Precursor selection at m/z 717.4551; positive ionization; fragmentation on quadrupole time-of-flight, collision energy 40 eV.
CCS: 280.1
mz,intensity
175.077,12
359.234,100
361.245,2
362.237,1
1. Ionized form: [2M+H]+
2. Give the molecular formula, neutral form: C21H30N2O3
3. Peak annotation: 359.234 C21H31N2O3+, 175.077 C11H11O2+
4. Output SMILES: CC1(C)Cc2cc(C(=O)N3CCC(N4CCCOCC4)CC3)ccc2O1
